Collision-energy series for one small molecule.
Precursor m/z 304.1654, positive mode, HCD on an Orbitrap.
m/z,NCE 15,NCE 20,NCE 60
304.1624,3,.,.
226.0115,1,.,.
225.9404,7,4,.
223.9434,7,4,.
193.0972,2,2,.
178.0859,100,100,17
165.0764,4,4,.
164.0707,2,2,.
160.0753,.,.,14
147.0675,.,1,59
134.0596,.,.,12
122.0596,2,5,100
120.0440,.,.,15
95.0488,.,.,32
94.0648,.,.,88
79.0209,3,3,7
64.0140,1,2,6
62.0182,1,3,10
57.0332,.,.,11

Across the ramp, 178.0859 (C10H12NO2+) is the base peak at the low end and 122.0596 (C7H8NO+) at the high end.
- Ionized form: [M+H]+
- What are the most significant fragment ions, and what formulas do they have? 178.0859 C10H12NO2+, 160.0753 C10H10NO+, 147.0675 C9H9NO+, 134.0596 C8H8NO+, 122.0596 C7H8NO+, 120.0440 C7H6NO+, 95.0488 C6H7O+, 94.0648 C6H8N+
- Formula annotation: C16H21N3O3
- What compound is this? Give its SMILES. CC(C)Cc1noc(CN2CC(CO)Oc3ccccc32)n1
- Chemical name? (4-{[3-(2-methylpropyl)-1,2,4-oxadiazol-5-yl]methyl}-3,4-dihydro-2H-1,4-benzoxazin-2-yl)methanol
